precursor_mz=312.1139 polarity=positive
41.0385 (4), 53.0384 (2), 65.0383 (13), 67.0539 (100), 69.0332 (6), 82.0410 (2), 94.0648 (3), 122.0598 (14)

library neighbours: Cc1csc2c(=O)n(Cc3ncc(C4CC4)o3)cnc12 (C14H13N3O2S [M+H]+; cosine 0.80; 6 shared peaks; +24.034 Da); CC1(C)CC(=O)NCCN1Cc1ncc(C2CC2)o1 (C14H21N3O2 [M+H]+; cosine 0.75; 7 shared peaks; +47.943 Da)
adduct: [M+H]+
formula: C17H14FN3O2
groups: benzene ring; aryl fluoride
smiles: O=c1ccc(-c2ccccc2F)nn1Cc1ncc(C2CC2)o1
instrument: Orbitrap ID-X
collision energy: NCE 60%
